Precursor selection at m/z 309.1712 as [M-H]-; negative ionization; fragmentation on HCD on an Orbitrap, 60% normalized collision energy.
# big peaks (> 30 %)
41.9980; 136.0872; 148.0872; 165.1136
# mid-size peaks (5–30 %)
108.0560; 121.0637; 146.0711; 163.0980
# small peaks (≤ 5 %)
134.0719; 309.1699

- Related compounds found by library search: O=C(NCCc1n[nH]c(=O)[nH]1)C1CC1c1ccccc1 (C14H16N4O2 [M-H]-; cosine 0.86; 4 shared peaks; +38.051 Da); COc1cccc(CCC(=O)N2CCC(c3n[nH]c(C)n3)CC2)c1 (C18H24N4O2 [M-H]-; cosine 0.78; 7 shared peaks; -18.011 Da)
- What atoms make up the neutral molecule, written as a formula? C18H22N4O
- What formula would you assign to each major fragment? 165.1136 C8H13N4-, 163.0980 C8H11N4-, 148.0872 C8H10N3-, 136.0872 C7H10N3-, 41.9980 CNO-
- From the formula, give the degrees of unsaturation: 10
- Candidate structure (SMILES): Cc1nc(C2CCN(C(=O)C3(c4ccccc4)CC3)CC2)n[nH]1
